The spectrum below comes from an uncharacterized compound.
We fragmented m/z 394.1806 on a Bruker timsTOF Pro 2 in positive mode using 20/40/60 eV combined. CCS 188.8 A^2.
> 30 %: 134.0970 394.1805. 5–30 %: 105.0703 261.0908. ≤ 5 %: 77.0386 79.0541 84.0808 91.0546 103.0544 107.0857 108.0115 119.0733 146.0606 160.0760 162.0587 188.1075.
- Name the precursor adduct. [M+H]+
- Which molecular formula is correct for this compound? C19H27N3O4S
- Candidate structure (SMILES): Cc1cccc(N2CC(C(=O)NC3CCN(S(C)(=O)=O)CC3)CC2=O)c1C
